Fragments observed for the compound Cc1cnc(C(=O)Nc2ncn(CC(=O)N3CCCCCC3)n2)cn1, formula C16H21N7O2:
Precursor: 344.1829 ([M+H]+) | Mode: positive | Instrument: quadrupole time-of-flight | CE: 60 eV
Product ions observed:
mz,intensity,formula
147.067,34,C7H7N4+
121.040,23,C6H5N2O+
112.112,100,C7H14N+
98.097,417,C6H12N+
93.045,999,C5H5N2+
91.055,38,
81.070,41,C6H9+
79.055,29,C6H7+
70.065,23,C4H8N+
66.034,226,C4H4N+
Ion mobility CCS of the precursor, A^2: 188.1
